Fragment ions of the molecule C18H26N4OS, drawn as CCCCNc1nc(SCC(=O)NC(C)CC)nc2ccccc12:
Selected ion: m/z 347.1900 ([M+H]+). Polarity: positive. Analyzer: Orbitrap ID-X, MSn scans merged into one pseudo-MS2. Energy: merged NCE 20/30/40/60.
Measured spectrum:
strong (>30%): 131.060 190.043 218.038 274.101 347.190
medium (5-30%): 95.049 104.049 246.106
